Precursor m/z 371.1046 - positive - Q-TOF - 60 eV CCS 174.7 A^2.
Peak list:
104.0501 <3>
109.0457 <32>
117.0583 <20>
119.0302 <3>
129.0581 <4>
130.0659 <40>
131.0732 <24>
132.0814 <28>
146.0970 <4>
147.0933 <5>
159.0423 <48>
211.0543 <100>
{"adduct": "[M+H]+", "formula": "C17H17F3N2O2S", "groups": "aniline nitrogen, sulfonamide, benzene ring, trifluoromethyl", "smiles": "NS(=O)(=O)c1ccc2c(c1)N(Cc1ccccc1C(F)(F)F)CCC2"}
